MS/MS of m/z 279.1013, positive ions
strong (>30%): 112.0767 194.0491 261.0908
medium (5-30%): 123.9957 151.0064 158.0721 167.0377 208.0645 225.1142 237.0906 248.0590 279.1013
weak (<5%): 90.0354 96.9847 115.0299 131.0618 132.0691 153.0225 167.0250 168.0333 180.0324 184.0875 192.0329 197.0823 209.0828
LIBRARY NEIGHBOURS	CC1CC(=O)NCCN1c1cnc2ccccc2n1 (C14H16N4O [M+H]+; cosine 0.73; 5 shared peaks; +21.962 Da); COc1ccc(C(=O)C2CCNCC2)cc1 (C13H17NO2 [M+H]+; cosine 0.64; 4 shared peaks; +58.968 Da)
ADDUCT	[M+H]+
NEUTRAL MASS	278.0934
CANDIDATE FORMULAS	C10H15F5O3 (-0.4 ppm), C8H12F2N6O3 (+0.5 ppm), C13H15ClN4O (+2.1 ppm); 34 CHNOPSFCl formulas within 10 ppm
FORMULA	C13H15ClN4O
PRECURSOR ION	C13H16ClN4O+
FRAGMENTS	261.0908 C13H14ClN4+, 194.0491 C9H9ClN3+, 112.0767 C6H10NO+
SMILES	Cc1nc(N2CCC(=O)N(C)CC2)c(Cl)cc1C#N
INSTRUMENT	Bruker timsTOF Pro 2
COLLISION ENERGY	stepped 20/40/60 eV
CCS	159.4
